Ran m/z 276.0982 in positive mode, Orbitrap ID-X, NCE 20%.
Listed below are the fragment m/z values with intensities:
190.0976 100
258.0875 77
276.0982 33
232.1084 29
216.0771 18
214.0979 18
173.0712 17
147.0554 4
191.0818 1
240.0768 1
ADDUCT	[M+H]+
NEUTRAL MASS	275.0906
NEUTRAL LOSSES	H2O (water) to 258.0875; CO2 (carbon dioxide) to 232.1084; C2H4O2 (acetic acid) to 216.0771
FORMULA	C13H13N3O4
SMILES	CC(NC(=O)CC(=O)O)c1nc(=O)c2ccccc2[nH]1
